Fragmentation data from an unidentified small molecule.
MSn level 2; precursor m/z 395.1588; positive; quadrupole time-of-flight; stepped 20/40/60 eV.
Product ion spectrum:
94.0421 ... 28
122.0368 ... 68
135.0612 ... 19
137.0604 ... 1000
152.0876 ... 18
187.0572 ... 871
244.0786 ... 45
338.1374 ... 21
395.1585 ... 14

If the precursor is [M+H]+, then M = 395.1588 - 1.0073 = 394.1515 Da.
The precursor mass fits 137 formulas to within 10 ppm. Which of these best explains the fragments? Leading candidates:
C17H22F4N2O4 -0.1 ppm, 100%
C15H19FN8O4 +0.5 ppm, 100%
C12H20F2N8O5 -2.4 ppm, 100%
C20H21F3N2O3 +2.8 ppm, 100%
Both C20H21F3N2O3 and C17H22F4N2O4 account for the product ions equally. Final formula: C20H21F3N2O3 (+2.8 ppm, RDBE 10).
Given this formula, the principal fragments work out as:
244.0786 C11H12F2NO3+, loss of C9H10FN
122.0368 C7H6O2+, loss of C13H16F3N2O
Structure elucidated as c1c(CN(C)C(=O)NC2CC2c2ccc(F)cc2)ccc(OC(F)F)c1OC; its formula is C20H21F3N2O3.
